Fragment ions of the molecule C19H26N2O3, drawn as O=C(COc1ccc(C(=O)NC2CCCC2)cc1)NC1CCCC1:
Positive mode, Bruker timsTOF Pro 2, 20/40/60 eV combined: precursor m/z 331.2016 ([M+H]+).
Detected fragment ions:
331.202 100
121.029 19
263.140 19
150.056 18
195.077 14
138.056 11
107.050 10
178.051 7
246.113 5
120.045 4
103.018 4
CCS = 194.5
